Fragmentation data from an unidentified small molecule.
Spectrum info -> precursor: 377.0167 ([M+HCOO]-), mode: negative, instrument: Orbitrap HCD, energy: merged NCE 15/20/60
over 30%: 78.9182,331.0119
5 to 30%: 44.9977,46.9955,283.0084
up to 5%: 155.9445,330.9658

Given [M+HCOO]-, one obtains M = 377.0167 - 44.9982 = 332.0185 Da.
Elemental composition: C12H17BrN2O2S, -2.8 ppm, RDBE 5.
Assign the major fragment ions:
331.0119 C12H16BrN2O2S-, loss of formic acid from the adduct (CH2O2)
283.0084 C11H12BrN2O2-, loss of C2H6O2S
78.9182 Br-, loss of C13H18N2O4S; bromide
Pretty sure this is COC(CCSC)CNC(=O)c1cncc(Br)c1 - formula checks out as C12H17BrN2O2S.
A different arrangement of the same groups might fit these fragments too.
